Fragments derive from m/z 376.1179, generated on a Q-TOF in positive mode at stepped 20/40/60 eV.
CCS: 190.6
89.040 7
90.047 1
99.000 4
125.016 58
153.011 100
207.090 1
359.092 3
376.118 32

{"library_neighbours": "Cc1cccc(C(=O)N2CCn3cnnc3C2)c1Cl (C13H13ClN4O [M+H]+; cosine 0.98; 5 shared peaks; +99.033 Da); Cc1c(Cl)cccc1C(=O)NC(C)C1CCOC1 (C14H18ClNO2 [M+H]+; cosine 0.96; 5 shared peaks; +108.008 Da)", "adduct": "[M+H]+", "formula": "C17H18ClN5O3", "precursor_ion": "C17H19ClN5O3+", "rdbe": "11", "groups": "amide, benzene ring, pyrrolidine, pyrazole, aryl chloride", "smiles": "O=C(N)c1cc(C(=O)NC2CCN(C(=O)c3cc(Cl)ccc3C)C2)n[nH]1"}
